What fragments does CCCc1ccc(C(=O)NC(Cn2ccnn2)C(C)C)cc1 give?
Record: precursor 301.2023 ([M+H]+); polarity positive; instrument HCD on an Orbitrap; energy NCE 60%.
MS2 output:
69.0695 = 3 [C5H9+]; 91.0538 = 37 [C7H7+]; 117.0695 = 4 [C9H9+]; 137.0957 = 7; 146.0961 = 3 [C10H12N+]; 147.0800 = 100 [C10H11O+]; 232.1692 = 4 [C15H22NO+]
